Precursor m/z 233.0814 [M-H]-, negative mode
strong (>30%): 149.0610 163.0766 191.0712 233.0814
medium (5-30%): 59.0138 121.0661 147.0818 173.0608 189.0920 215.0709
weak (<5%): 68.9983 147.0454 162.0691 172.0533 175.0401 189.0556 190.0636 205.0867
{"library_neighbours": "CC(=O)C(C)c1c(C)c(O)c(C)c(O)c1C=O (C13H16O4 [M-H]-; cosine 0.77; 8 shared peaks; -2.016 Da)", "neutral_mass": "234.0892", "formula": "C13H14O4", "precursor_ion": "C13H13O4-", "fragments": "191.0712 C11H11O3-, 163.0766 C10H11O2-, 149.0610 C9H9O2-", "class": "Benzenoids / Tetralins", "smiles": "CC(=O)c1c(O)cc2c(c1C)C(=O)CC(O)C2", "name": "GTRI-02", "instrument": "Orbitrap ID-X", "collision_energy": "NCE 45"}
